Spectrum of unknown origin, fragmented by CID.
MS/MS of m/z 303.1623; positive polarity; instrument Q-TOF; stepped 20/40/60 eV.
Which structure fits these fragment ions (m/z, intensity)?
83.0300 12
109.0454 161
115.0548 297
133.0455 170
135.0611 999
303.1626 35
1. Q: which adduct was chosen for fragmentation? [M+H]+
2. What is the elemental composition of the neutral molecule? C16H19FN4O
3. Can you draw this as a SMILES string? OC1(Cn2ccnn2)CCN(CC=Cc2ccc(F)cc2)C1
